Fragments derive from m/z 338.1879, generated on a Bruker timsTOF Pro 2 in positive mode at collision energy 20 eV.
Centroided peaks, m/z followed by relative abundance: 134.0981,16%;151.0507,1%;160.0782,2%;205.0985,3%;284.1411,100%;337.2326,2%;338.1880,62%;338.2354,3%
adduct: [M+H]+
candidate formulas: C17H24FN3O3 (+1.3 ppm), C13H23N9S (+2.7 ppm), C15H21F2N7 (-6.0 ppm), C13H20FN9O (+9.3 ppm); 28 CHNOPSFCl formulas within 10 ppm
formula: C17H24FN3O3
smiles: C(F)C1CN(C(=O)NCc2ccnc(OC3CCC3)c2)CCCO1
name: N-[(2-cyclobutoxypyridin-4-yl)methyl]-2-(fluoromethyl)-1,4-oxazepane-4-carboxamide
